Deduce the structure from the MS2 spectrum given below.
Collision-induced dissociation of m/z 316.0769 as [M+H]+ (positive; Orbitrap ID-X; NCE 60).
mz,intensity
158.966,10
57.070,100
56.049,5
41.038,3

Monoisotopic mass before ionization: 315.0696. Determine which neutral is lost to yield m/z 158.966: C8H15NO2. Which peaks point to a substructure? 57.070 = butyl cation. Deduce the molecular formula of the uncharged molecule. C14H18ClNO3S. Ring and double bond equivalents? 6. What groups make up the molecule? amide; benzene ring; aryl chloride. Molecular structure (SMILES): CC(C)(C)C(=O)N1CC(S(=O)(=O)c2ccc(Cl)cc2)C1.
